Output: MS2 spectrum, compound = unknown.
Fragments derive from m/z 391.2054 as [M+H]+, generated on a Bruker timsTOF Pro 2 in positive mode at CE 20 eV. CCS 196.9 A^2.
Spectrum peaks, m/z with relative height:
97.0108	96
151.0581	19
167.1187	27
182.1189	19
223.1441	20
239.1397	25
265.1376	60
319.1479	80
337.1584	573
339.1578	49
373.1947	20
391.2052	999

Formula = C21H30N2O3S
Smiles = CC(=O)N(Cc1ccsc1)C1CC12CCN(C(=O)CCOCC1CC1)CC2
